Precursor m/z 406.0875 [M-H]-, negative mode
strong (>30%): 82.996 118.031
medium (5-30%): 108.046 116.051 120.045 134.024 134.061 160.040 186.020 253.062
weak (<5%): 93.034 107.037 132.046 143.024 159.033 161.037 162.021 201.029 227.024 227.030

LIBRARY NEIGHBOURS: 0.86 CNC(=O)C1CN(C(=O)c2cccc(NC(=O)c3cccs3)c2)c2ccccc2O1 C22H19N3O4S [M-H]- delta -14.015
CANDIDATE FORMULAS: C18H18FN3O5S (-0.8 ppm), C21H17N3O4S (+2.0 ppm), C11H15F2N9O4S (+2.9 ppm), C13H16ClF2N7O4 (+6.7 ppm), C20H16F3NO5 (-8.1 ppm); 195 CHNOPSFCl formulas within 10 ppm
FORMULA: C21H17N3O4S
FRAGMENTS: 134.061 C8H8NO-, 134.024 C7H4NO2-, 118.031 C7H4NO-, 108.046 C6H6NO-, 82.996 C4H3S-
SMILES: NC(=O)C1CN(C(=O)c2cccc(NC(=O)c3cccs3)c2)c2ccccc2O1
NAME: 4-[3-(thiophene-2-amido)benzoyl]-3,4-dihydro-2H-1,4-benzoxazine-2-carboxamide
INSTRUMENT: Bruker timsTOF Pro 2
COLLISION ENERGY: 60 eV
CCS: 193.9
